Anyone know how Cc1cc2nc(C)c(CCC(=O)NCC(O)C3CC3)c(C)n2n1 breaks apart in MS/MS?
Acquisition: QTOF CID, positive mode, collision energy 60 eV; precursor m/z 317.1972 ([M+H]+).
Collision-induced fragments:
LARGE (over 30%): 174.1032 [C10H12N3+]; 133.0765. MEDIUM (5 to 30%): 160.0870 [C9H10N3+]; 159.0794; 147.0920; 106.0657 [C7H8N+]; 94.0658 [C6H8N+]; 81.0449.
CCS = 178.2
